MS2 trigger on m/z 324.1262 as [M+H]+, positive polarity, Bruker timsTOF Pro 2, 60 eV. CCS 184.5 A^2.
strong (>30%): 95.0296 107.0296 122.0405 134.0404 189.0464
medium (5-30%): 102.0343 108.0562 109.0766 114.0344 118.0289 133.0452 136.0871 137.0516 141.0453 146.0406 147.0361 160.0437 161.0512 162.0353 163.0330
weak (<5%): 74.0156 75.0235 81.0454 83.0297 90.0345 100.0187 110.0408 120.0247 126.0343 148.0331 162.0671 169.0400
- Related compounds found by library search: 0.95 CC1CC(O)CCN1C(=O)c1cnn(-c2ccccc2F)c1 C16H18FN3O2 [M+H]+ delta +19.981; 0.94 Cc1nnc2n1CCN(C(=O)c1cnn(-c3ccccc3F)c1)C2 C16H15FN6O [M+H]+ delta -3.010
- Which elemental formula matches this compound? C17H14FN5O
- Predicted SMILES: O=C(Nc1cnc(C2CC2)nc1)c1cnn(-c2ccccc2F)c1
